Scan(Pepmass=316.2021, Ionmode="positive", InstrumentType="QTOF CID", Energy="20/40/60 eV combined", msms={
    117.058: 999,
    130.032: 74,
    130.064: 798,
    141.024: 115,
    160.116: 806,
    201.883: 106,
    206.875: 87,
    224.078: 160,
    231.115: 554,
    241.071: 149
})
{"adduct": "[M+H]+", "formula": "C18H25N3O2", "smiles": "CC(C)CN1CC(C(=O)N2CCC(c3ccccn3)C2)CC1=O"}
